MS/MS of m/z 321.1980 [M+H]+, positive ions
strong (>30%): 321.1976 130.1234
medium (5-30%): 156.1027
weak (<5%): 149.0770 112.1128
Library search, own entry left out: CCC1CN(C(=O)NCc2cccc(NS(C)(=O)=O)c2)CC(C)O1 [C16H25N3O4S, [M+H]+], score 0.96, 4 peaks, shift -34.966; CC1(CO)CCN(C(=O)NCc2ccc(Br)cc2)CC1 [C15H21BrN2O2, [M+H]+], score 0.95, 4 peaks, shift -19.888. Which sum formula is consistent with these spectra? C18H25FN2O2. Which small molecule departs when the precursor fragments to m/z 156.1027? C10H12FN. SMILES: CC1(CO)CCN(C(=O)NC2CC(c3ccc(F)cc3)C2)CC1. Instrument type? Bruker timsTOF Pro 2. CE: 20 eV. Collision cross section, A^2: 186.4.
